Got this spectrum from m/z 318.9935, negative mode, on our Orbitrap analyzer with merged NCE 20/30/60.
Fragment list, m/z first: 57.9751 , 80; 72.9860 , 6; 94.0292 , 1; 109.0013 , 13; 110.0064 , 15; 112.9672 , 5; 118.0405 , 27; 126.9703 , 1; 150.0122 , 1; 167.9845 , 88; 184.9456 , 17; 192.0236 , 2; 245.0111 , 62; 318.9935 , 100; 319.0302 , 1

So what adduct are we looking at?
[M-H]-
State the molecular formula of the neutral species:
C10H7F3N4OS2
Assigned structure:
c1(C(F)(F)F)nnc(NC(=O)CSc2ccccn2)s1
